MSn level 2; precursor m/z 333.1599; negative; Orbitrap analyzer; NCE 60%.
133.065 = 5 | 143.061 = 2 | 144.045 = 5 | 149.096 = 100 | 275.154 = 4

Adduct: [M-H]-
Candidate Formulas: C21H22N2O2 (-2.8 ppm), C14H27N2O5P (+4.2 ppm), C15H27ClF4O (-4.4 ppm), C14H22N8S (-4.9 ppm); 18 CHNOPSFCl formulas within 5 ppm
Formula: C21H22N2O2
Fragments: 275.154 C19H19N2-; 149.096 C10H13O-; 133.065 C9H9O-
Smiles: CC(C)(C)c1ccc(OCC(=O)Nc2cccc3ncccc23)cc1
